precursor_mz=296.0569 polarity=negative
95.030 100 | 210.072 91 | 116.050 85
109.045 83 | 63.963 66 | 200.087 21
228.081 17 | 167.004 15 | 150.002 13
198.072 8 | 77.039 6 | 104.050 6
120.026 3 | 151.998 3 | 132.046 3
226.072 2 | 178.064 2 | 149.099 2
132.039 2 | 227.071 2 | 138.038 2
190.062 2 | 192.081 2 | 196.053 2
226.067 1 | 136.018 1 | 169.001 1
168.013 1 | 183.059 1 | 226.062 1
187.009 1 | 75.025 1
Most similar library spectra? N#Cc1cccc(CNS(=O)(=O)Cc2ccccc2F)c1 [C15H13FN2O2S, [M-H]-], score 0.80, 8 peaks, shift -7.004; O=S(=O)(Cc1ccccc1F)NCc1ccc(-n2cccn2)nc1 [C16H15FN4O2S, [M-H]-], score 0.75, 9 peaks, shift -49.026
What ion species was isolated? [M-H]-
So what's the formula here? C14H13F2NO2S
For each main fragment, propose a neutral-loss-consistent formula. 109.045 C7H6F-; 95.030 C6H4F-; 63.963 O2S-
Inferred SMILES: C(c1ccccc1F)S(=O)(=O)NCc1ccc(F)cc1
MS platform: Bruker timsTOF Pro 2
Collision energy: 40 eV
CCS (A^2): 163.7
